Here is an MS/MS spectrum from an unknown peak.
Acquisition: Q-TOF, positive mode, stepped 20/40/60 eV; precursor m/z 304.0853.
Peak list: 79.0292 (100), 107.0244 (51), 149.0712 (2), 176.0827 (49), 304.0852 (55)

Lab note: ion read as [M+H]+, so M = 304.0853 - 1.0073 = 303.0780 Da.
Mass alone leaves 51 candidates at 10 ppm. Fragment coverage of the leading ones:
C10H11F2N5O4 +0.4 ppm, 100%
C15H14ClN3O2 +1.9 ppm, 100%
C10H15Cl2N7 +4.7 ppm, 100%
C16H9N5O2 +7.9 ppm, 100%
Candidates C15H14ClN3O2 and C10H15Cl2N7 explain the spectrum equally; C15H14ClN3O2 is correct (+1.9 ppm, RDBE 10).
The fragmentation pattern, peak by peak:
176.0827 C9H10N3O+, loss of C6H5ClO
107.0244 C5H3N2O+, loss of C10H12ClNO
79.0292 C4H3N2+, loss of C11H12ClNO2
Substructure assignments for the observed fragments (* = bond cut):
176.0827 *C1CCN(C(=O)c2cnccn2)C1
107.0244 *C(=O)c1cnccn1
79.0292 *c1cnccn1
Taken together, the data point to 2-[3-(3-chlorophenoxy)pyrrolidine-1-carbonyl]pyrazine (C15H14ClN3O2; O=C(c1cnccn1)N1CCC(Oc2cccc(Cl)c2)C1).
The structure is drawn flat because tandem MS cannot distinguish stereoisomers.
